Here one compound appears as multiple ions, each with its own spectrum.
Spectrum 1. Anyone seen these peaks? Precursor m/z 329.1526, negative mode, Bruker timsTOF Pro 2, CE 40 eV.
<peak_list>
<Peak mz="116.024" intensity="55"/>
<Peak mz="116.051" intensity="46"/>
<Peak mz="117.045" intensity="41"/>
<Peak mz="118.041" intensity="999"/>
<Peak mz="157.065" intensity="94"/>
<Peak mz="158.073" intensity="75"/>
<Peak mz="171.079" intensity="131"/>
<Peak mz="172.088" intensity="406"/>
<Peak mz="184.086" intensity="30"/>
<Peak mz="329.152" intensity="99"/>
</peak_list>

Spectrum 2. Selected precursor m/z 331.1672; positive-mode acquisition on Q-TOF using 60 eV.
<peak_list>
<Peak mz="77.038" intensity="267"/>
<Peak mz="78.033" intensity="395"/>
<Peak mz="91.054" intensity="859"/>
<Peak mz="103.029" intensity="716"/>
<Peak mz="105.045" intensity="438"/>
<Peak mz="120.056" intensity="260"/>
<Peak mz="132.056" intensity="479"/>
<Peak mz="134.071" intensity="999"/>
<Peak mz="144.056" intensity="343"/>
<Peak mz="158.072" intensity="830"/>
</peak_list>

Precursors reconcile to 330.1599 from 329.1526 as [M-H]-; 330.1599 from 331.1672 as [M+H]+.
Formula: C19H18N6
Fragments: from the [M+H]+ precursor, 158.072 C9H8N3+; 134.071 C7H8N3+; 132.056 C7H6N3+; 103.029 C6H3N2+; 91.054 C7H7+
Name: 2-({3-benzyl-5H,6H,7H,8H-[1,2,4]triazolo[4,3-a]pyridin-6-yl}amino)pyridine-3-carbonitrile
Smiles: N#Cc1cccnc1NC1CCc2nnc(Cc3ccccc3)n2C1
